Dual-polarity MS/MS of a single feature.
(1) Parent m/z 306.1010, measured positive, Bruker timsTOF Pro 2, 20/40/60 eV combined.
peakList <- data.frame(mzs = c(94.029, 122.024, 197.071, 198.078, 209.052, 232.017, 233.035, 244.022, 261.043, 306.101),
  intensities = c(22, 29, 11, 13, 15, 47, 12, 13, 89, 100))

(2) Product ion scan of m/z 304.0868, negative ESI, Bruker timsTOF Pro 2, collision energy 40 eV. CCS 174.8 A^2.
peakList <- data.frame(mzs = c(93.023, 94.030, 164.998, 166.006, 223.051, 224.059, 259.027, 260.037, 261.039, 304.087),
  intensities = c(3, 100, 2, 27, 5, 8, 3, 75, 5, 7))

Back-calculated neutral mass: 305.0937 from 306.1010 as [M+H]+; 305.0941 from 304.0868 as [M-H]-.
{"formula": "C15H16ClN3O2", "fragments": "from the [M-H]- precursor, 260.037 C13H9ClN2O2-; 223.051 C13H7N2O2-; 166.006 C8H5ClNO-; 94.030 C5H4NO-", "smiles": "c1c(NC(=O)c2cc[nH]c(=O)c2)ccc(Cl)c1CN(C)C"}
